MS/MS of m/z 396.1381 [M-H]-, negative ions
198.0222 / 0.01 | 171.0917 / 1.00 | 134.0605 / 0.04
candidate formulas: C17H27F3NO2PS (+0.4 ppm), C11H27ClF2N5O4P (-0.9 ppm), C21H23N3O3S (-1.6 ppm), C16H23F4N3O2S (+1.7 ppm), C12H23N5O10 (+2.2 ppm); 60 CHNOPSFCl formulas within 5 ppm
formula: C21H23N3O3S
precursor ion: C21H22N3O3S-
groups: ketone, sulfonamide, benzene ring, pyrazole
smiles: CC(=O)c1ccc(S(=O)(=O)NCCn2nc(C)c(-c3ccccc3)c2C)cc1
instrument: Orbitrap ID-X
collision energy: NCE 45
